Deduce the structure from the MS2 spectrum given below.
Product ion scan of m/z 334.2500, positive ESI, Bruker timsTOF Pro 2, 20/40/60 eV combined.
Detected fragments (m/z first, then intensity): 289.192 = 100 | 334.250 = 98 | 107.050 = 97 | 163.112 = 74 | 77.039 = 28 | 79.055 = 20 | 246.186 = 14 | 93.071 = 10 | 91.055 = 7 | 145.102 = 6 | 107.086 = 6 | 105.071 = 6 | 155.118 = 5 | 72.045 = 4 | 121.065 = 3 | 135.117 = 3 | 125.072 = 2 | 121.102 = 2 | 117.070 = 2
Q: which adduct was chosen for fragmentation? [M+H]+. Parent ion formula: C19H32N3O2+. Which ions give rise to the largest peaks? 289.192 C17H25N2O2+, 246.186 C16H24NO+, 163.112 C11H15O+, 107.050 C7H7O+, 93.071 C7H9+, 91.055 C7H7+, 79.055 C6H7+, 77.039 C6H5+. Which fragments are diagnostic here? 91.055 = benzyl/tropylium; 77.039 = phenyl. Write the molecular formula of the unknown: C19H31N3O2. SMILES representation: CC(C)COc1cccc(CN2CCCC(NC(=O)N(C)C)C2)c1. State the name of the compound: 3,3-dimethyl-1-(1-{[3-(2-methylpropoxy)phenyl]methyl}piperidin-3-yl)urea.
